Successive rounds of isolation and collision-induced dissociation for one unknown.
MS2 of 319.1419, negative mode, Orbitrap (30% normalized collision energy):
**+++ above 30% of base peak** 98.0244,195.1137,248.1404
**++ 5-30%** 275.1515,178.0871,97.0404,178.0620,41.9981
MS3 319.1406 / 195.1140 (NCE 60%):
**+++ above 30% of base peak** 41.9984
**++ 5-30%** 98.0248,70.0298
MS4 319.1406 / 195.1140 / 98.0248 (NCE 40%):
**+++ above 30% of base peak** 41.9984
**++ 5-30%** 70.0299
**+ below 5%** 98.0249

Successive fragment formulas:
C15H19N4O4-, minus C5H4N2O2 gives C10H15N2O2-, minus C6H11N gives C4H4NO2-
1. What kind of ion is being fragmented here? [M-H]-
2. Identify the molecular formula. C15H20N4O4
3. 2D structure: O=C(O)Cn1cc(NC(=O)C2CC(=O)N(C3CCCC3)C2)cn1
